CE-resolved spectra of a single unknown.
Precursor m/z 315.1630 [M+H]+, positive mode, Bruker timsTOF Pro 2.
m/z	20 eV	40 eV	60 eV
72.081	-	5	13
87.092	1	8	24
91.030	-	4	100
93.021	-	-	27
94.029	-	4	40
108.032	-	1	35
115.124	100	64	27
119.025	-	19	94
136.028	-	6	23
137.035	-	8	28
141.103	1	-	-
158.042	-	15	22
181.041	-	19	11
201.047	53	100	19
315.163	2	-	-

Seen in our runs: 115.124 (C6H15N2+) tops the low-energy scan, 91.030 (C5H3N2+) tops the high-energy scan.
- Major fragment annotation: 201.047 C8H7F2N2O2+; 181.041 C8H6FN2O2+; 158.042 C7H6F2NO+; 137.035 C6H5N2O2+; 136.028 C6H4N2O2+; 115.124 C6H15N2+; 108.032 C5H4N2O+; 91.030 C5H3N2+
- What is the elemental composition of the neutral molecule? C14H20F2N4O2
- Which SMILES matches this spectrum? O(CC(F)F)c1cccc(NC(=O)N2CCCN(C)CC2)n1
